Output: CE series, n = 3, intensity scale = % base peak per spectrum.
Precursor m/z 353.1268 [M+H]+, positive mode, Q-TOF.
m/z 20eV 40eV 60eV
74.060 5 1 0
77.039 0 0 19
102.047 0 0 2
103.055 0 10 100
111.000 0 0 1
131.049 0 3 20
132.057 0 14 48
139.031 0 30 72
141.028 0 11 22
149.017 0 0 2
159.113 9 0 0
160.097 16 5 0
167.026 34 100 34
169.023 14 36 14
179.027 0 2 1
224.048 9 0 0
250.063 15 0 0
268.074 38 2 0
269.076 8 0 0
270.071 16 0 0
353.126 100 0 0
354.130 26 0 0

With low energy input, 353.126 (C17H22ClN2O4+) is the prominent product ion; with high energy input, 103.055 (C8H7+) is.
FORMULA: C17H21ClN2O4
NAME: 1-(6-chloro-3,4-dihydro-2H-1-benzopyran-4-carbonyl)azetidin-3-yl N-(propan-2-yl)carbamate
SMILES: C1C(OC(=O)NC(C)C)CN1C(=O)C1CCOc2ccc(Cl)cc21
